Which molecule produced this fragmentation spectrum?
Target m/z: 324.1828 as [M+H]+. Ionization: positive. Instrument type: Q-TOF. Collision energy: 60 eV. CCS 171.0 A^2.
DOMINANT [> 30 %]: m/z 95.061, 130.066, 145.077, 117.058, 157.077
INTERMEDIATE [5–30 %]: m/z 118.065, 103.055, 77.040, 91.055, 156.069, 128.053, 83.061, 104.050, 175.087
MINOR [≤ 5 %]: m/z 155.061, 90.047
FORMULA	C18H21N5O
SMILES	Cn1nccc1CNC1CCOC1c1ccnn1-c1ccccc1
